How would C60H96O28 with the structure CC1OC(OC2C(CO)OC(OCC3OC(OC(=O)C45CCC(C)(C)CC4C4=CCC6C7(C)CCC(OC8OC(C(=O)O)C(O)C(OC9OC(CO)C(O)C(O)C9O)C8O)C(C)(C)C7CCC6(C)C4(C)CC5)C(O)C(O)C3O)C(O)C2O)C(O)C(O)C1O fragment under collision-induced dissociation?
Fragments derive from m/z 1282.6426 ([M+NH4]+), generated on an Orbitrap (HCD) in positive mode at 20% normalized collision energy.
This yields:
[
309.1184:100
273.0971:89
129.0545:72
439.3578:71
147.0652:51
85.0281:41
255.0864:38
111.0437:35
]
